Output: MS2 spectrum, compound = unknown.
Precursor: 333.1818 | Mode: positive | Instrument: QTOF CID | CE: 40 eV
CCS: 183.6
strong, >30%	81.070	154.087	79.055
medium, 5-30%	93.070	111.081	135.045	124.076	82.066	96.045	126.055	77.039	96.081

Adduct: [M+H]+
Formula: C18H24N2O4
Smiles: O=C(NCCC1COc2ccccc2O1)N1CC2(CCOCC2)C1
Name: N-[2-(2,3-dihydro-1,4-benzodioxin-2-yl)ethyl]-7-oxa-2-azaspiro[3.5]nonane-2-carboxamide
